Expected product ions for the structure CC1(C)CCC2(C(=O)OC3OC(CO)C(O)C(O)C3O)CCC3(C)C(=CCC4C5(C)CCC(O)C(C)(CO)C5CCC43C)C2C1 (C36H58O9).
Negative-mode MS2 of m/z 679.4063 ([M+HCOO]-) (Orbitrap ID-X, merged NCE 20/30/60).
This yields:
peaks <- data.frame(mz = c(44.998, 59.013, 101.024, 207.050, 471.348, 633.399, 679.405),
  rel = c(6, 3, 3, 22, 100, 6, 11))
